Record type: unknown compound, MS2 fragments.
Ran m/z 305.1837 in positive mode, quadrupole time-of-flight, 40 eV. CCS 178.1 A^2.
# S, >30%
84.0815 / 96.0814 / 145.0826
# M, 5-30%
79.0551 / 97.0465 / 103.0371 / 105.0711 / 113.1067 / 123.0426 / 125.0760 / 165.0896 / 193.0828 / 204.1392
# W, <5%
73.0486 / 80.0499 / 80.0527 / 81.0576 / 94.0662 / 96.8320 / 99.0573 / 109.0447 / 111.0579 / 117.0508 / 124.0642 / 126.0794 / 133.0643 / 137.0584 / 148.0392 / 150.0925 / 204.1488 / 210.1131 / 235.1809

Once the [M+H]+ adduct is accounted for, M = 305.1837 - 1.0073 = 304.1764 Da.
For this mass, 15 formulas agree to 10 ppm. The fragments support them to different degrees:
C15H23F3N2O +0.6 ppm, 93%
C13H20N8O +1.4 ppm, 86%
C10H21FN8O2 -2.4 ppm, 89%
Since C15H23F3N2O explains more fragment intensity than any rival, it was chosen (+0.6 ppm, RDBE 4).
Reading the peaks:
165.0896 C8H12F3+, loss of C7H12N2O
145.0826 C8H11F2+, loss of C7H13FN2O
125.0760 C8H10F+, loss of C7H14F2N2O
96.0814 C6H10N+, loss of C9H14F3NO
84.0815 C5H10N+, loss of C10H14F3NO
Fragment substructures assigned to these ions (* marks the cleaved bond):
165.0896 *CC1CCC(C(F)(F)F)CC1
96.0814 *C1CC2(C1)CC2N
84.0815 *CC1(C*)CC1N
These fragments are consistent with N-{1-aminospiro[2.3]hexan-5-yl}-2-[4-(trifluoromethyl)cyclohexyl]acetamide, C15H23F3N2O (N(C(=O)CC1CCC(C(F)(F)F)CC1)C1CC2(C1)CC2N).
